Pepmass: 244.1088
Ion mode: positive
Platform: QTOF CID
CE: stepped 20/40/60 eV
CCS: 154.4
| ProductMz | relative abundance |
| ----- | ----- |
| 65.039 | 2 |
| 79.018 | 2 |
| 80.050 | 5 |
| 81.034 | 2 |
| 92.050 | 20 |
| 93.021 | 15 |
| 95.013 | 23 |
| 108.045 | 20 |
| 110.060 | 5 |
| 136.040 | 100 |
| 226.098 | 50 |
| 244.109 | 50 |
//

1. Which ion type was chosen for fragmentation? [M+H]+
2. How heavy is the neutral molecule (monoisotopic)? 243.1008
3. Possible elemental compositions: C7H19Cl2N5 (-0.9 ppm), C13H13N3O2 (+3.1 ppm), C11H18NO3P (-3.7 ppm), C10H17ClF3N (+5.6 ppm), C5H18ClN7S (-7.3 ppm); 14 CHNOPSFCl formulas within 10 ppm
4. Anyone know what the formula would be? C13H13N3O2
5. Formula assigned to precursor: C13H14N3O2+
6. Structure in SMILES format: COc1ccc(C(=O)Nc2cccc(C)n2)cn1
7. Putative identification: 6-methoxy-N-(6-methylpyridin-2-yl)pyridine-3-carboxamide
